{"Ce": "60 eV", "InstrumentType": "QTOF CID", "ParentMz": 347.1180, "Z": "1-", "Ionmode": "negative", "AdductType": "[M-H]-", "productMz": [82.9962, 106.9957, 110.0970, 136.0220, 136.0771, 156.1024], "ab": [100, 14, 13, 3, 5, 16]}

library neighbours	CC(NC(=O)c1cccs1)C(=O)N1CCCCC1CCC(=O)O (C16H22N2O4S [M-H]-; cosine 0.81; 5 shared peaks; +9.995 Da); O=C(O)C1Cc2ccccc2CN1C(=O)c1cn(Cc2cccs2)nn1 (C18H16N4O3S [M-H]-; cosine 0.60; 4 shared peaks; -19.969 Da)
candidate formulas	C16H20N4O3S (-1.0 ppm), C13H21FN4O4S (-4.2 ppm), C12H22ClN6O2P (+6.4 ppm), C13H19ClF2N6O (-6.9 ppm), C18H24Cl2F2 (+8.5 ppm); 89 CHNOPSFCl formulas within 10 ppm
formula	C16H20N4O3S
fragments	156.1024 C8H14NO2-; 110.0970 C7H12N-; 82.9962 C4H3S-
smiles	O=C(O)CCC1CCCCN1C(=O)c1cn(Cc2cccs2)nn1
name	3-(1-{1-[(thiophen-2-yl)methyl]-1H-1,2,3-triazole-4-carbonyl}piperidin-2-yl)propanoic acid
